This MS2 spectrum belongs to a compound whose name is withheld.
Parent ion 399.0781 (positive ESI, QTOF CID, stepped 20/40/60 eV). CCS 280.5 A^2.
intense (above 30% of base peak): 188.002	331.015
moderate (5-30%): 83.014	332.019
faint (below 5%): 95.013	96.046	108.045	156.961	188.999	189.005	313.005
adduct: [M+H]+
neutral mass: 398.0703
precursor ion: C17H20ClN2O5S+
fragments: 331.015 C12H12ClN2O5S+, 188.002 C6H6NO4S+, 95.013 C5H3O2+
formula: C17H19ClN2O5S
groups: amide; sulfonamide; benzene ring; furan; aryl chloride
smiles: c1(OCC2CCC2)ccc(Cl)cc1NC(=O)c1coc(S(=O)(=O)NC)c1
